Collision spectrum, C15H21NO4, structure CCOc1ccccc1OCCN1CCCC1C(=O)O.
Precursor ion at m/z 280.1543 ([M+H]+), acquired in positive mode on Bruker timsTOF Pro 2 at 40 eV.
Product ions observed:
# DOMINANT (above 30% of base peak)
142.087, 96.082
# INTERMEDIATE (5-30%)
234.150, 137.060, 124.076, 114.092, 114.056, 112.077, 82.066, 70.066
# MINOR (below 5%)
98.060
